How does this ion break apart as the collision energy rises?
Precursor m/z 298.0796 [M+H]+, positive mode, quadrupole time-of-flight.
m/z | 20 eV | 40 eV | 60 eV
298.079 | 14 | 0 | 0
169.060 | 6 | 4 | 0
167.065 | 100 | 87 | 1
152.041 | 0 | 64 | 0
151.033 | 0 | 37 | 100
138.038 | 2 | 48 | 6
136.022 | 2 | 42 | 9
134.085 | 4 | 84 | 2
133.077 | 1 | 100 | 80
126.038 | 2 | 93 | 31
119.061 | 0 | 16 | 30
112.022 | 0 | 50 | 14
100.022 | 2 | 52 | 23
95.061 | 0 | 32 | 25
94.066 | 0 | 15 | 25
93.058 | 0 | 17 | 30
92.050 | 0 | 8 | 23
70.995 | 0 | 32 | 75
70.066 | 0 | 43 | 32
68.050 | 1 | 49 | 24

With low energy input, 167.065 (C8H11N2S+) is the prominent product ion; with high energy input, 151.033 (C7H7N2S+) is.
FORMULA: C11H15N5OS2
SMILES: CN(c1nc(CSc2n[nH]c(=O)n2C)cs1)C1CC1
